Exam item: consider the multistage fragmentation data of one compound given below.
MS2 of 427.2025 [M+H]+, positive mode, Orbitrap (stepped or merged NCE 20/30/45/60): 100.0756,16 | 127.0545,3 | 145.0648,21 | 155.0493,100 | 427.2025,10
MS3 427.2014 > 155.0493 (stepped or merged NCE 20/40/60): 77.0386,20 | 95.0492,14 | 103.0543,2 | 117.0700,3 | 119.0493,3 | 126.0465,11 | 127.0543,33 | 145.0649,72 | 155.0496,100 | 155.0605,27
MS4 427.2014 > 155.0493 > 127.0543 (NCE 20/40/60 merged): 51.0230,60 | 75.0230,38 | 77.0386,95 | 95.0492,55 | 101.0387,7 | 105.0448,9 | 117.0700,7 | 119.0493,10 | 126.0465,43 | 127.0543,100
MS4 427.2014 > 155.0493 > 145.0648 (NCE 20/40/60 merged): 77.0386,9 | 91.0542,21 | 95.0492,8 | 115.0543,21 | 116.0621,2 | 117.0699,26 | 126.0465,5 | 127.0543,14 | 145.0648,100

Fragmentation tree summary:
C27H27N2O3+ -(C16H20N2O2)-> C11H7O+ -(CO)-> C10H7+
Best-fit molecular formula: C27H26N2O3
Class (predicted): Naphthoylindoles
Proposed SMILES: Cc1c(C(=O)c2cccc3ccccc23)c2cccc3c2n1C(CN1CCOCC1)CO3
